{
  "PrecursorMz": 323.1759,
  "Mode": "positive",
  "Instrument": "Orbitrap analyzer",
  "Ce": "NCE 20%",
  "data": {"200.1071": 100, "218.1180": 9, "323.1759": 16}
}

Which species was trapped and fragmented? [M+H]+. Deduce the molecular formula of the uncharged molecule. C20H22N2O2. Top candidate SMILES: COc1ccccc1NC(=O)c1ccccc1N=C1CCCCC1.
